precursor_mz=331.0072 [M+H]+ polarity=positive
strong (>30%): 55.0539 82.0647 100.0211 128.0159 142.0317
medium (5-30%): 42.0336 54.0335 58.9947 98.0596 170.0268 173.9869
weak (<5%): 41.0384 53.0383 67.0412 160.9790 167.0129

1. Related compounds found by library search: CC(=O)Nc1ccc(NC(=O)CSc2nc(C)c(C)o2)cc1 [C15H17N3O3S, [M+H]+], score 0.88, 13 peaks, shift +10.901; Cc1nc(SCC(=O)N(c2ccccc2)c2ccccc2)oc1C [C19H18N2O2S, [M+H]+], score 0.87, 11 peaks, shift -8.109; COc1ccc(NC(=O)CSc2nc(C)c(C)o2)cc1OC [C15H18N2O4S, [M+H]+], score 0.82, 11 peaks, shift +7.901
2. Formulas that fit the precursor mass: C13H12Cl2N2O2S (+0.8 ppm), C12H6N6O2S2 (+1.7 ppm), C9H13ClFN2O4PS (-2.1 ppm); 58 CHNOPSFCl formulas within 5 ppm
3. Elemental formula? C13H12Cl2N2O2S
4. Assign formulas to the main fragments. 142.0317 C6H8NOS+; 128.0159 C5H6NOS+; 100.0211 C4H6NS+; 54.0335 C3H4N+; 42.0336 C2H4N+
5. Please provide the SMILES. Cc1nc(SCC(=O)Nc2ccc(Cl)cc2Cl)oc1C
6. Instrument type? Orbitrap ID-X
7. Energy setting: NCE 60%
